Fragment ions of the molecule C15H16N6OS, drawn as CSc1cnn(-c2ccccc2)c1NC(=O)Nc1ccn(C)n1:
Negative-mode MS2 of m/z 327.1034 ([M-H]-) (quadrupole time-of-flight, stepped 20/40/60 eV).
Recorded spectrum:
**Dominant** 189.0365	204.0598 [C10H10N3S-]
**Intermediate** 81.0333	96.9866	95.9783
**Minor** 327.1032 [C15H15N6OS-]	96.0557 [C4H6N3-]	69.9758
